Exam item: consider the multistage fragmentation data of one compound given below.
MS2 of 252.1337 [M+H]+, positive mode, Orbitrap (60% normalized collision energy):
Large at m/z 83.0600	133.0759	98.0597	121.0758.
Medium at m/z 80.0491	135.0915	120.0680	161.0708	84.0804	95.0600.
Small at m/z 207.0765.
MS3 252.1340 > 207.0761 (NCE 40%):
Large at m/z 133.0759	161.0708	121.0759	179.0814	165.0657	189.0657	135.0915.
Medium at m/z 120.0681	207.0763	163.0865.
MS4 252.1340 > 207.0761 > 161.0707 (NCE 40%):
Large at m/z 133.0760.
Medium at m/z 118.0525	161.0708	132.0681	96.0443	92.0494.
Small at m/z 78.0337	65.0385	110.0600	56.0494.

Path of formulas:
C12H18N3O3+ -(C2H7N)-> C10H11N2O3+ -(CH2O2)-> C9H9N2O+
formula: C12H17N3O3
smiles: CCN1C(=O)CCC(C(=O)O)C1c1nccn1C
